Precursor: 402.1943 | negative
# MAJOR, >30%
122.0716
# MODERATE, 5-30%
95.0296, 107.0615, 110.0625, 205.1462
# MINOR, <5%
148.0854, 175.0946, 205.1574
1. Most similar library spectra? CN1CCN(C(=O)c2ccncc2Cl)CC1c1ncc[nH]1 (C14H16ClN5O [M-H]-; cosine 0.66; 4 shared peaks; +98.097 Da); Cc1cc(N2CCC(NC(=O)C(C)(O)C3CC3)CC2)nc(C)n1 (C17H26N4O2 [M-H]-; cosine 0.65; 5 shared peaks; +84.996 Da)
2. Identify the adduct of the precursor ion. [M+HCOO]-
3. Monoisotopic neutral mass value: 357.1965
4. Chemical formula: C19H24FN5O
5. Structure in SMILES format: Cc1cc(N2CCC(NC(=O)NCc3ccc(F)cc3)CC2)nc(C)n1
6. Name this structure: 3-[1-(2,6-dimethylpyrimidin-4-yl)piperidin-4-yl]-1-[(4-fluorophenyl)methyl]urea
7. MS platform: Bruker timsTOF Pro 2
8. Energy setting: 60 eV
9. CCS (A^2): 208.6
